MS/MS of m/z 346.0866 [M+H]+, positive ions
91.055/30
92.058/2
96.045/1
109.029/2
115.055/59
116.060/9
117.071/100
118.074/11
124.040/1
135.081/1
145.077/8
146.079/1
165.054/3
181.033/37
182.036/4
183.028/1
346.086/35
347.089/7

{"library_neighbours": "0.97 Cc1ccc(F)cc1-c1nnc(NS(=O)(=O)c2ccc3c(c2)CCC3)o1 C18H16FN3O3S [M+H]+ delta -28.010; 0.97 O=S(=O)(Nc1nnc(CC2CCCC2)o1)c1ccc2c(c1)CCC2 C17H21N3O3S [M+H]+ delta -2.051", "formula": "C16H15N3O4S", "fragments": "181.033 C9H9O2S+, 117.071 C9H9+, 115.055 C9H7+, 91.055 C7H7+", "groups": "sulfonamide, benzene ring, furan", "smiles": "o1c(NS(=O)(=O)c2ccc3c(c2)CCC3)nnc1-c1ccoc1C", "name": "N-[5-(2-methylfuran-3-yl)-1,3,4-oxadiazol-2-yl]-2,3-dihydro-1H-indene-5-sulfonamide", "instrument": "Bruker timsTOF Pro 2", "collision_energy": "stepped 20/40/60 eV", "ccs": "183.0"}
